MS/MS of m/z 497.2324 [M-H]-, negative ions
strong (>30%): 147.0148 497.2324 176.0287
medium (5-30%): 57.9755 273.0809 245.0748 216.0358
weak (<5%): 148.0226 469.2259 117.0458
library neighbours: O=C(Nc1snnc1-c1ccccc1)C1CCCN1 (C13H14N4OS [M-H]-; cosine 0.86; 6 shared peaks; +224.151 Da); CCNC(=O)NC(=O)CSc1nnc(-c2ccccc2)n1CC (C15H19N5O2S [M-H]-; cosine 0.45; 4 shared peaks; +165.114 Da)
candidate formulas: C26H35N4O4P (+0.2 ppm), C25H37ClF2N4S (+0.2 ppm), C22H40FO9P (+0.6 ppm), C25H34N6O3S (-3.3 ppm), C21H40Cl2N4O5 (+4.2 ppm); 116 CHNOPSFCl formulas within 5 ppm
formula: C25H34N6O3S
fragments: 273.0809 C13H13N4OS-, 245.0748 C13H13N2OS-, 176.0287 C8H6N3S-
groups: amide; secondary amine; benzene ring; pyrrolidine
smiles: CNC(C)C(=O)NC(C(=O)N1CCCC1C(=O)Nc1snnc1-c1ccccc1)C1CCCCC1
instrument: Orbitrap ID-X, MSn scans merged into one pseudo-MS2
collision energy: stepped or merged NCE 20/30/40/60
